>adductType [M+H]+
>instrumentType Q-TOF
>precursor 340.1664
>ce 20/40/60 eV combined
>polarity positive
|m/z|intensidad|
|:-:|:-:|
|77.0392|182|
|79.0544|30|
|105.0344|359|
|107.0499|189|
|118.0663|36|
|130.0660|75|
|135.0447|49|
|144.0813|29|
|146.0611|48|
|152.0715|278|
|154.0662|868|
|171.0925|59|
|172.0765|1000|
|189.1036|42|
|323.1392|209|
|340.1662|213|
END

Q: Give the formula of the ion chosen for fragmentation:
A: C19H22N3O3+
Q: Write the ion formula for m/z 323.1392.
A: C19H19N2O3+
Q: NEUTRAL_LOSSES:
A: H3N (ammonia) to 323.1392
Q: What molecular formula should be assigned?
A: C19H21N3O3
Q: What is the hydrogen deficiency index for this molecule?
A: 11
Q: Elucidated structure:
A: NC(=O)c1ccccc1N1CCC(NC(=O)Cc2ccccc2O)C1
Q: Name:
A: 2-{3-[2-(2-hydroxyphenyl)acetamido]pyrrolidin-1-yl}benzamide
